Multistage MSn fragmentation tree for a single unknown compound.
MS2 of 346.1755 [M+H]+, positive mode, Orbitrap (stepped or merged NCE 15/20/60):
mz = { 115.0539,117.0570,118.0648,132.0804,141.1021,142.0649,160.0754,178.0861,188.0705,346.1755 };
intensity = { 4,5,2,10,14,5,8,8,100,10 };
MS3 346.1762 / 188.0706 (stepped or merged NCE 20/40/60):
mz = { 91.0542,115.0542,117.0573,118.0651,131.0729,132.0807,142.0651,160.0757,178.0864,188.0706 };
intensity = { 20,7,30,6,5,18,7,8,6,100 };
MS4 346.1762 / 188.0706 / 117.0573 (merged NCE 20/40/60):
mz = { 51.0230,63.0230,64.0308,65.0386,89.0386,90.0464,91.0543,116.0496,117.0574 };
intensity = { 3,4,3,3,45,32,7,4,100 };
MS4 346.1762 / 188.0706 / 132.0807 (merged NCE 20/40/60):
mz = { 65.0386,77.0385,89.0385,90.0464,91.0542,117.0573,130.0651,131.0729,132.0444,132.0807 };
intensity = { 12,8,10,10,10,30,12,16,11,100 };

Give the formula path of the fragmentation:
C18H24N3O4+, minus C7H14N2O2 gives C11H10NO2+, minus C3H3O2 gives C8H7N+
C18H24N3O4+, minus C7H14N2O2 gives C11H10NO2+, minus C2O2 gives C9H10N+
Q: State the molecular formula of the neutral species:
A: C18H23N3O4
Q: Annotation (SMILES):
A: CC(=O)NCC1CN(C(=O)c2ccc3c(c2)CCC(=O)N3C)CCO1
